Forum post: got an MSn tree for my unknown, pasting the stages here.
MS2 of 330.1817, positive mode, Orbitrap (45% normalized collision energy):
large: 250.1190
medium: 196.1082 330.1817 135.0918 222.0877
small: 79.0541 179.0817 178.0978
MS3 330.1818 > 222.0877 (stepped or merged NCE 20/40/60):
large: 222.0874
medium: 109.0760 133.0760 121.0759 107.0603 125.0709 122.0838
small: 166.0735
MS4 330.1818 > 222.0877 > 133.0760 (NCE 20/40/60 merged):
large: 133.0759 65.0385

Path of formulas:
C18H24N3O3+ -(C8H12)-> C10H12N3O3+ -(C2H3NO3)-> C8H9N2+
Q: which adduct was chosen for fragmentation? [M+H]+
Suggest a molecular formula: C18H23N3O3
Structural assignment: C(=O)(O)C1CN(C(=O)C2CC3C=CC2CC3)CC1c1cncn1C
